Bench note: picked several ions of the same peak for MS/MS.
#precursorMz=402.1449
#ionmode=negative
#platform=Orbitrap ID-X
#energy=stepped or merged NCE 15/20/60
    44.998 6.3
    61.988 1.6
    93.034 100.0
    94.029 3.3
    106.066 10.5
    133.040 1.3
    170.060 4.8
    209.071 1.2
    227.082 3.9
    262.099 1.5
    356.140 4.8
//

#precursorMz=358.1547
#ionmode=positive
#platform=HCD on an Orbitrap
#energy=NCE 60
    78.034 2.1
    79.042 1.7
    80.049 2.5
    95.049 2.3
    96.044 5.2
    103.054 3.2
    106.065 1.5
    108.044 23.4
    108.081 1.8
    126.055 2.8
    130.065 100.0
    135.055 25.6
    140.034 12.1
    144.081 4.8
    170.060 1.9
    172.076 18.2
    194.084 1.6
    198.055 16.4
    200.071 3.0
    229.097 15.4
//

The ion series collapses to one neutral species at 357.1467 from 402.1449 as [M+HCOO]-, 357.1474 from 358.1547 as [M+H]+.
Deduce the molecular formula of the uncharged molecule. C22H19N3O2
Determine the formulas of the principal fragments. from the [M+HCOO]- precursor, 356.140 C22H18N3O2-, 227.082 C13H11N2O2-, 170.060 C11H8NO-, 94.029 C5H4NO-, 93.034 C6H5O-
Give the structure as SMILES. c1(Oc2ccncc2C(=O)N(C)Cc2cc3ccccc3[nH]2)ccccc1
